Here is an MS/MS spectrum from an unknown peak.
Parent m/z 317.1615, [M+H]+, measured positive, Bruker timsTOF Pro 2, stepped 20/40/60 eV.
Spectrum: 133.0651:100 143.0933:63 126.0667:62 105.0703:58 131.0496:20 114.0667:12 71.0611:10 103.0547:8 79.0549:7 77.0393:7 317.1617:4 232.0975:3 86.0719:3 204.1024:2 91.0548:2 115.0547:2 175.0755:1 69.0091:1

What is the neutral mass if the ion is [M+H]+? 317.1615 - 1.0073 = 316.1542 Da.
Mass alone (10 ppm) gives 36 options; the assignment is C16H20N4O3, error +2.2 ppm, RDBE 9.
How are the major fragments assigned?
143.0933 C5H11N4O+, loss of C11H10O2
133.0651 C9H9O+, loss of C7H12N4O2
131.0496 C9H7O+, loss of C7H14N4O2
126.0667 C5H8N3O+, loss of C11H13NO2
114.0667 C4H8N3O+, loss of C12H13NO2
105.0703 C8H9+, loss of C8H12N4O3
103.0547 C8H7+, loss of C8H14N4O3
Fragment-to-structure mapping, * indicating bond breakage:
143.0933 *NCc1nc(N(C)C)no1
133.0651 *C1CCOc2ccccc21
131.0496 *C1CCOc2ccccc21
126.0667 *Cc1nc(N(C)C)no1
Annotation: CN(C)c1noc(CNC(=O)CC2CCOc3ccccc32)n1, C16H20N4O3
